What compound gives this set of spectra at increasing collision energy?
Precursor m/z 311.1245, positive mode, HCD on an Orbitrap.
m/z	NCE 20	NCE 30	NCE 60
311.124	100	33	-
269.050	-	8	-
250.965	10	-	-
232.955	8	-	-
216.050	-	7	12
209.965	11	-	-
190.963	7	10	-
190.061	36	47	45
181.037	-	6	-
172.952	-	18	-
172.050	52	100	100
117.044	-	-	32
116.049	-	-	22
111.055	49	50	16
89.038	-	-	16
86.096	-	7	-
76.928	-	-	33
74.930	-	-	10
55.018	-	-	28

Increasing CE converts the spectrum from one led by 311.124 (C15H15N6O2+) to one led by 172.050 (C9H6N3O+).
Question: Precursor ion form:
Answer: [M+H]+
Question: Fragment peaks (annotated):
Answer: 172.050 C9H6N3O+; 111.055 C5H7N2O+; 55.018 C3H3O+
Question: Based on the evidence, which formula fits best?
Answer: C15H14N6O2
Question: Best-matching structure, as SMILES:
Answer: Cc1noc(C2CN(C(=O)c3cnn(-c4ccccc4)n3)C2)n1
